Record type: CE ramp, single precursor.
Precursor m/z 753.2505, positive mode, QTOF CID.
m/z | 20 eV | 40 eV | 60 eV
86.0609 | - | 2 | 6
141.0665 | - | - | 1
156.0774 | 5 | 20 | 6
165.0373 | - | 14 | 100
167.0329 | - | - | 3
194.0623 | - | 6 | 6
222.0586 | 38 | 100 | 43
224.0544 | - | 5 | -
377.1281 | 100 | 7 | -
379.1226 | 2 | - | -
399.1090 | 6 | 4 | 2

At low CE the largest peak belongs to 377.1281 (C17H21N4O4S+); by high CE, 165.0373 (C9H9OS+) is largest.
State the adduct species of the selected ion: [2M+H]+. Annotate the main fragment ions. 377.1281 C17H21N4O4S+, 222.0586 C11H12NO2S+, 165.0373 C9H9OS+, 156.0774 C6H10N3O2+. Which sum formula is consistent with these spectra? C17H20N4O4S. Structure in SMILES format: O=C(NCC(=O)N1CCOCC1c1ncon1)c1cc2c(s1)CCCC2.
